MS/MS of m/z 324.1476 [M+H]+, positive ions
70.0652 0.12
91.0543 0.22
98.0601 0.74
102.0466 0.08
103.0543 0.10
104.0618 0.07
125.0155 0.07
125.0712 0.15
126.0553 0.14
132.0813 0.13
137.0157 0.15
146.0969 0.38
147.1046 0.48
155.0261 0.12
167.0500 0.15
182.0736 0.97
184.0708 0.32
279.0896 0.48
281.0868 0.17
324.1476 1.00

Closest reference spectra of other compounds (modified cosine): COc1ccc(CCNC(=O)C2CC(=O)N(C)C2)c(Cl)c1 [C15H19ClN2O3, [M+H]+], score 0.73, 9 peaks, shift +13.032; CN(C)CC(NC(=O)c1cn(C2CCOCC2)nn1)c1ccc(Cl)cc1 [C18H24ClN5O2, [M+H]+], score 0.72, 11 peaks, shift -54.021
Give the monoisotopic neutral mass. 323.1401
Empirical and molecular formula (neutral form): C16H22ClN3O2
Class-specific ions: 91.0543 = benzyl/tropylium; 70.0652 = pyrrolinium (proline/pyrrolidine immonium)
Ring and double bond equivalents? 7
Molecular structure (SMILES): Clc1ccc(C(CN(C)C)NC(=O)CN2CCCC2=O)cc1
MS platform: Bruker timsTOF Pro 2
Which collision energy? 20/40/60 eV combined
CCS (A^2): 177.3
